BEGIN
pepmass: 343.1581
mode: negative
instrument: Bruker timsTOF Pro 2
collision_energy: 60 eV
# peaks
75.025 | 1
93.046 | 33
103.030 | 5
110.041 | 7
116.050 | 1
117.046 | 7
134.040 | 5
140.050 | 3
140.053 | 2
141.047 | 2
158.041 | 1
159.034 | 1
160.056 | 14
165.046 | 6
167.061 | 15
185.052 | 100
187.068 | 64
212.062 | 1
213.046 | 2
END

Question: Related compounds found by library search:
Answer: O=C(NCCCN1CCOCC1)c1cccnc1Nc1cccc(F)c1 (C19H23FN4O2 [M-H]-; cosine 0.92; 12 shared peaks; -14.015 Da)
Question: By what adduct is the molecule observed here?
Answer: [M-H]-
Question: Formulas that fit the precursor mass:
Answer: C20H25ClN2O (-0.5 ppm), C18H21FN4O2 (+1.5 ppm), C11H29N4O4PS (+1.9 ppm), C16H31Cl2FO2 (-9.1 ppm); 55 CHNOPSFCl formulas within 10 ppm
Question: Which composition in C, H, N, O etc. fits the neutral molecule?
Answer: C18H21FN4O2
Question: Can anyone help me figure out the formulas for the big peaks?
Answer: 187.068 C11H8FN2-, 185.052 C11H6FN2-, 167.061 C11H7N2-
Question: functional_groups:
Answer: amide, aniline nitrogen, benzene ring, pyridine, aryl fluoride
Question: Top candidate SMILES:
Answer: CC(C)(C)NC(=O)CNC(=O)c1cccnc1Nc1cccc(F)c1
